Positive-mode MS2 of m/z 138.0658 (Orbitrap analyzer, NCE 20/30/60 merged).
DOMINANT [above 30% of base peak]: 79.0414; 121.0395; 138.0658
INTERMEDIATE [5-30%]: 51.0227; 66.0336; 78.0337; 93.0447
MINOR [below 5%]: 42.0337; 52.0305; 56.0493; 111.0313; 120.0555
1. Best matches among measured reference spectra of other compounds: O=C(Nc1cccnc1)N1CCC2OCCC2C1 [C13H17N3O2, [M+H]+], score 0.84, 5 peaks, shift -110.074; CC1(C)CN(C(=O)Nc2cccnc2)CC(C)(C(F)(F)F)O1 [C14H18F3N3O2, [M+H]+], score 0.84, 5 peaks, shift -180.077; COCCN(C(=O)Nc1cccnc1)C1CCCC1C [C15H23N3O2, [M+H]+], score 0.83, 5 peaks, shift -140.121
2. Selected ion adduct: [M+H]+
3. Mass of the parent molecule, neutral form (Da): 137.0589
4. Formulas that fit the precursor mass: C6H7N3O (-2.8 ppm)
5. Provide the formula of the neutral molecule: C6H7N3O
6. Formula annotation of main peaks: 121.0395 C6H5N2O+; 93.0447 C5H5N2+; 79.0414 C5H5N+; 78.0337 C5H4N+
7. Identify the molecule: isoniazid
8. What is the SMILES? c1cnccc1C(=O)NN
